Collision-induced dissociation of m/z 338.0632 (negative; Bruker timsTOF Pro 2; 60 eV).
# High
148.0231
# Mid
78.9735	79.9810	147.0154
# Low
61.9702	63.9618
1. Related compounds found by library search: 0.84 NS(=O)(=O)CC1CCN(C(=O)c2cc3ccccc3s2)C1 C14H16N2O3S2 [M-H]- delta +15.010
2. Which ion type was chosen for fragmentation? [M-H]-
3. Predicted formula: C14H17N3O3S2
4. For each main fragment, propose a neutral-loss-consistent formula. 148.0231 C8H6NS-, 147.0154 C8H5NS-, 79.9810 H2NO2S-, 78.9735 HNO2S-, 61.9702 NOS-
5. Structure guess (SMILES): Cc1ccc2snc(C(=O)N3CCC(CS(N)(=O)=O)C3)c2c1
